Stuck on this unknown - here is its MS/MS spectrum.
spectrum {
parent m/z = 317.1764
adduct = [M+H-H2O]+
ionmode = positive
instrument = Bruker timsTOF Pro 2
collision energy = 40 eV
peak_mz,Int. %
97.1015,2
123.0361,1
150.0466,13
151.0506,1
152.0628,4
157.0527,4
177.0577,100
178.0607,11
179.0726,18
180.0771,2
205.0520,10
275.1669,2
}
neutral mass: 334.1805
precursor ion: C17H22FN4O+
formula: C17H23FN4O2
rdbe: 8
groups: amide; alcohol; benzene ring; aryl fluoride
smiles: CCCC(O)(CCC)CC(=O)Nc1ccc(-c2nc[nH]n2)cc1F
